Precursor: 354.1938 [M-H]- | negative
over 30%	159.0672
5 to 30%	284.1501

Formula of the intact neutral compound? C19H25N5O2
How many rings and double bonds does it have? 10
Please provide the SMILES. CC(=O)NC(C(=O)Nc1ccc2nnc(C3CCC3)n2c1)C1CCCC1
Putative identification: N-{3-cyclobutyl-[1,2,4]triazolo[4,3-a]pyridin-6-yl}-2-cyclopentyl-2-acetamidoacetamide
Instrument: Bruker timsTOF Pro 2
Collision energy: 60 eV
Collision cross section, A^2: 215.2
